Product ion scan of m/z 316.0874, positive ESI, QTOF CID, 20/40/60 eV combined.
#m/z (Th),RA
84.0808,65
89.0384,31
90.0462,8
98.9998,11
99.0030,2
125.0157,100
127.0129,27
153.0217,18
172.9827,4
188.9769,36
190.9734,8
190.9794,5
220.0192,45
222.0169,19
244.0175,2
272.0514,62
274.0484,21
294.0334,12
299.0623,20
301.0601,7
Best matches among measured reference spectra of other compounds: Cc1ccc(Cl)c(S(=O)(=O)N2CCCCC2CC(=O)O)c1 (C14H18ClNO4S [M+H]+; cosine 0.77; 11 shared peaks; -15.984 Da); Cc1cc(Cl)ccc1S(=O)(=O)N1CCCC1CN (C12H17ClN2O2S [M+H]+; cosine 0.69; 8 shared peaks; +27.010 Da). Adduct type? [M+NH4]+. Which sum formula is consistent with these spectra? C13H15ClN2O2S. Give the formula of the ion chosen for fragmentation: C13H19ClN3O2S+. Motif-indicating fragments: 125.0157 = chlorobenzyl. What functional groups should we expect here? nitrile; sulfonamide; benzene ring; aryl chloride. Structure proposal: c1cc(Cl)c(S(=O)(=O)N(C)C2(C#N)CCC2)cc1C.
